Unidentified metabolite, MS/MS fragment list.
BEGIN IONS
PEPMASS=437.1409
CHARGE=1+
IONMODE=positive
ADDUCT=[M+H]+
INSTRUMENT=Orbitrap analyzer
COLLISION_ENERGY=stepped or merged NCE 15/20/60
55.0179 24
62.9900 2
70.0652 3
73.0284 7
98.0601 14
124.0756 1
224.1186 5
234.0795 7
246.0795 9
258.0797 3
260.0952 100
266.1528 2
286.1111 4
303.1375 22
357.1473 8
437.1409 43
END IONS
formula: C20H25ClN4O3S
smiles: Cc1cnc(-c2cc(N3CCN(C(=O)CCS(C)(=O)=O)CC3)ncc2Cl)c(C)c1
